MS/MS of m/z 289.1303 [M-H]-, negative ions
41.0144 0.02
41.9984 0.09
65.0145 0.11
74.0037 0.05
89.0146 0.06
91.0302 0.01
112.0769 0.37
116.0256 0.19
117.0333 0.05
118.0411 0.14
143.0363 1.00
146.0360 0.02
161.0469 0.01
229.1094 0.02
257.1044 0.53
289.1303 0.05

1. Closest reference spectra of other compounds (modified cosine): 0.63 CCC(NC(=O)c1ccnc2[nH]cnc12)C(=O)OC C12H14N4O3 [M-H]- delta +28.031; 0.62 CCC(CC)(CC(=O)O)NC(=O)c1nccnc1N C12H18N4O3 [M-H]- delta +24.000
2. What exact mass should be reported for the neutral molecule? 290.1379
3. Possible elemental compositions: C12H20F2N4S (-0.3 ppm), C14H26O2S2 (+0.5 ppm), C14H18N4O3 (-1.1 ppm), C9H18F4N4O2 (+3.4 ppm), C13H22O7 (+3.5 ppm); 11 CHNOPSFCl formulas within 5 ppm
4. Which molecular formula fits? C14H18N4O3
5. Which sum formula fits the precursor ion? C14H17N4O3-
6. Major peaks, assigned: 257.1044 C13H13N4O2-, 143.0363 C7H3N4-, 118.0411 C6H4N3-, 117.0333 C6H3N3-, 116.0256 C6H2N3-, 112.0769 C6H10NO-, 41.9984 CNO-
7. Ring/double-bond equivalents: 8
8. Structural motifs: ester; amide; methoxy; pyridine; imidazole
9. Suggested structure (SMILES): COC(=O)C(C)(C)CCNC(=O)c1ccnc2nc[nH]c12
10. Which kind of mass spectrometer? Orbitrap ID-X, MSn scans merged into one pseudo-MS2
11. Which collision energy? merged NCE 20/30/40/60
